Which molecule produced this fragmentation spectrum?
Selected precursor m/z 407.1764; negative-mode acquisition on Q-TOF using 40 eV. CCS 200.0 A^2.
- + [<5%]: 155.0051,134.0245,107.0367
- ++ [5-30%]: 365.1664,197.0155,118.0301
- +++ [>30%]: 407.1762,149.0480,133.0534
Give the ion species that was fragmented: [M-H]-
Monoisotopic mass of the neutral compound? 408.1831
Precursor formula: C19H27N4O4S-
Identify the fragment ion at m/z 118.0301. C7H4NO-
Molecular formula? C19H28N4O4S
Compound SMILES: O=C(N1CCC(C)CC1)N1CCN(S(=O)(=O)c2ccc(NC(C)=O)cc2)CC1
